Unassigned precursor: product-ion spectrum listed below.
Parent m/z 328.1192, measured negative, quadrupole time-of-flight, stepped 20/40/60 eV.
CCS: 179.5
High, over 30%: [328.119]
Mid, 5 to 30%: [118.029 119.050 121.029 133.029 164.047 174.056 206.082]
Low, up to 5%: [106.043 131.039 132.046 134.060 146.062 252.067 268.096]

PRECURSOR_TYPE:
[M-H]-
From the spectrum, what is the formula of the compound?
C18H19NO5
Structure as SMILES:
COC(=O)C(c1cccc(O)c1)N(C)Cc1cccc2c1OCO2
